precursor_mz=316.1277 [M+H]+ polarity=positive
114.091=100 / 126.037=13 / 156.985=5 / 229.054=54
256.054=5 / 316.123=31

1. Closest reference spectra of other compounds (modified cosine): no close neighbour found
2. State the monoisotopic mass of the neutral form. 315.1195
3. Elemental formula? C14H16F3N3O2
4. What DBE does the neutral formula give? 7
5. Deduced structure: O=C(CNC(=O)c1cccc(C(F)(F)F)c1)NC1CCNC1
6. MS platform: Orbitrap ID-X
7. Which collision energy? NCE 20
